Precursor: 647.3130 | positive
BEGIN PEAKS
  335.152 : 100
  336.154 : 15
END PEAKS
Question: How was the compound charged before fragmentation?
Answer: [2M+Na]+
Question: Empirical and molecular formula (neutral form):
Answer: C14H24N4O2S
Question: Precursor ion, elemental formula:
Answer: C28H48N8NaO4S2+
Question: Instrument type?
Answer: Bruker timsTOF Pro 2
Question: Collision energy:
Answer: 40 eV
Question: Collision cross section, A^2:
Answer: 257.9
